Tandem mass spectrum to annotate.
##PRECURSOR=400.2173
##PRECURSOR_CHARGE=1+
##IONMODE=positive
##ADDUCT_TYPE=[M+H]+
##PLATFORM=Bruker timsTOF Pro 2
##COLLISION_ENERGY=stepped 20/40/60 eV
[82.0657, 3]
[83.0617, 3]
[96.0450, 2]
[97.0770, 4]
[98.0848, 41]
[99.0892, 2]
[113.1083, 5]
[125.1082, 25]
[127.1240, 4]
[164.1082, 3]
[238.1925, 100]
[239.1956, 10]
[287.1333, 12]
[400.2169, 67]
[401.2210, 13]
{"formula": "C21H29N5OS", "smiles": "CC(C(=O)NC1CCCC1)N1CCN(Cc2nnc(-c3ccccc3)s2)CC1"}
